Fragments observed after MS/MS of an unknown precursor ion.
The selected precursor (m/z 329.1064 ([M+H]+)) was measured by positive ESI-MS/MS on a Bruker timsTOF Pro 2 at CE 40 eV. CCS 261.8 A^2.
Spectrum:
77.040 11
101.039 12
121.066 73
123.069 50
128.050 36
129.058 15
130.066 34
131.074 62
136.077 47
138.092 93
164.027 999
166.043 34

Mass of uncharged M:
328.0979
Ion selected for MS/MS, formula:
C18H18ClN2O2+
Major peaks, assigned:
166.043 C9H9ClN+, 164.027 C9H7ClN+, 138.092 C8H12NO+, 136.077 C8H10NO+, 131.074 C9H9N+, 130.066 C9H8N+, 128.050 C9H6N+, 121.066 C8H9O+
Identify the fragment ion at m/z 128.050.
C9H6N+
Anyone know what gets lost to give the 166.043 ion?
C9H9NO2
Diagnostic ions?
130.066 = indolylmethyl (quinolinium)
Formula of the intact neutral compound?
C18H17ClN2O2
What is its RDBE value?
11
Functional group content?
amide, phenol, benzene ring, indole, aryl chloride
Structure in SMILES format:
Cc1ccc(NC(=O)Cc2c[nH]c3cc(Cl)ccc23)c(C)c1O
